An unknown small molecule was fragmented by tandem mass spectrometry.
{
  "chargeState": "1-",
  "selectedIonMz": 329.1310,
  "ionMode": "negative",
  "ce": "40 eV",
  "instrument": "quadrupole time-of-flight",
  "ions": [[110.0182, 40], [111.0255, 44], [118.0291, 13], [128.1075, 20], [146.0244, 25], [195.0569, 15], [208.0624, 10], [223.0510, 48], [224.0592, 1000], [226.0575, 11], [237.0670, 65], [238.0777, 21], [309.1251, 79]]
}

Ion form [M-H]-; neutral M computed as 329.1310 + 1.0073 = 330.1383.
Taking C18H19FN2O3 from the 58 candidates at 10 ppm (+0.9 ppm error, RDBE 10).
Explained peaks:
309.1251 C18H17N2O3-, loss of hydrogen fluoride (FH)
237.0670 C14H9N2O2-, loss of C4H9FO
224.0592 C13H8N2O2-, loss of C5H10FO
223.0510 C13H7N2O2-, loss of C5H11FO
111.0255 C6H4FO-, loss of C12H14N2O2
110.0182 C6H3FO-, loss of C12H15N2O2
Match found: C18H19FN2O3 / c1(F)cccc(O)c1C(=O)N(Cc1ccncc1)CC1CCCO1
